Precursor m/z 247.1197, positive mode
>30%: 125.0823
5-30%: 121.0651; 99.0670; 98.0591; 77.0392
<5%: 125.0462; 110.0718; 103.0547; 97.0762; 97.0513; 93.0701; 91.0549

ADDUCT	[M+H]+
CANDIDATE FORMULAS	C7H17F3N4S (-0.7 ppm), C12H14N4O2 (+3.0 ppm), C11H19ClN2O2 (-4.4 ppm); 11 CHNOPSFCl formulas within 10 ppm
FORMULA	C12H14N4O2
FRAGMENTS	125.0823 C5H9N4+, 125.0462 C4H5N4O+, 121.0651 C8H9O+, 99.0670 C3H7N4+, 77.0392 C6H5+
SMILES	CC(Oc1ccccc1)C(=O)Nc1nncn1C
INSTRUMENT	Bruker timsTOF Pro 2
COLLISION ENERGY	40 eV
